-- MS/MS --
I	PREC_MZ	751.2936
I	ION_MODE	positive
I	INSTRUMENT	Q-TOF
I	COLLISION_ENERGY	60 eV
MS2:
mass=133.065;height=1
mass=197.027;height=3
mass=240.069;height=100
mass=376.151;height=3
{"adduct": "[2M+H]+", "neutral_mass": "375.1428", "formula": "C16H23F2N3O3S", "smiles": "Cc1cc(C(=O)N2CCNCC2C(F)F)cc(S(=O)(=O)N(C)C)c1C", "name": "5-[2-(difluoromethyl)piperazine-1-carbonyl]-N,N,2,3-tetramethylbenzene-1-sulfonamide"}
